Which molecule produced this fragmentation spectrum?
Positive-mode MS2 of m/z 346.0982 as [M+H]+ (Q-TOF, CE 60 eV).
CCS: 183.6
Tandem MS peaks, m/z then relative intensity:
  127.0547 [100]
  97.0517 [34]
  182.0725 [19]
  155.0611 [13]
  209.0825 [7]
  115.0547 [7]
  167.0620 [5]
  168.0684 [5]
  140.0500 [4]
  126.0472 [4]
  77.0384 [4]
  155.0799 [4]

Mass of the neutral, [M+H]+ basis: 346.0982 - 1.0073 = 345.0909 Da
How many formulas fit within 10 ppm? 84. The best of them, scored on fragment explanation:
C10H10F3N9O2 -0.1 ppm, 100%
C15H13ClFN7 +1.2 ppm, 100%
C15H15N5O3S +4.0 ppm, 100%
In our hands C15H15N5O3S and C10H10F3N9O2 covered the product ions equally; we went with C15H15N5O3S (+4.0 ppm, RDBE 11).
Subformula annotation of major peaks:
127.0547 C10H7+, loss of C5H9N5O3S
126.0472 C10H6+, loss of C5H10N5O3S
97.0517 C3H5N4+, loss of C12H11NO3S
77.0384 C6H5+, loss of C9H11N5O3S; phenyl
Taken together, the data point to CNC(=O)Cn1cnc(NS(=O)(=O)c2ccc3ccccc3c2)n1 (C15H15N5O3S).
